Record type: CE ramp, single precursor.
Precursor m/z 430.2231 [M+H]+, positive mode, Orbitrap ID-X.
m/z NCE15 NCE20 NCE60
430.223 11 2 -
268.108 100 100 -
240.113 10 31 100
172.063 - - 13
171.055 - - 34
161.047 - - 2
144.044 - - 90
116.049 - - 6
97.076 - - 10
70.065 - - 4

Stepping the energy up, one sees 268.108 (C15H14N3O2+) lose its lead to 240.113 (C14H14N3O+).
Q: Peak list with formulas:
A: 268.108 C15H14N3O2+; 240.113 C14H14N3O+; 172.063 C10H8N2O+; 171.055 C10H7N2O+; 144.044 C9H6NO+
Q: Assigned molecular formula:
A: C25H27N5O2
Q: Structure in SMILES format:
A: CCCc1nnc(-c2cc3ccccc3n2CC(=O)N2CCN(c3ccccc3)CC2)o1
